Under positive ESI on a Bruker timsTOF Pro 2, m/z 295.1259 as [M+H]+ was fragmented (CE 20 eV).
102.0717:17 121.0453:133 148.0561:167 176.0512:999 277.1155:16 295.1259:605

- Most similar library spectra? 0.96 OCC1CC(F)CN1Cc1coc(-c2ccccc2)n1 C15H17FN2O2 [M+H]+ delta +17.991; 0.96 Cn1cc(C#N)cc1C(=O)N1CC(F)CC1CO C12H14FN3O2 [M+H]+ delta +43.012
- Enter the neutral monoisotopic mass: 294.1180
- Proposed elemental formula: C15H16F2N2O2
- Annotated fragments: 148.0561 C9H7FN+
- Can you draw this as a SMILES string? OCC1CC(F)CN1Cc1coc(-c2ccc(F)cc2)n1
- Proposed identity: [(2S,4S)-4-fluoro-1-{[2-(4-fluorophenyl)-1,3-oxazol-4-yl]methyl}pyrrolidin-2-yl]methanol
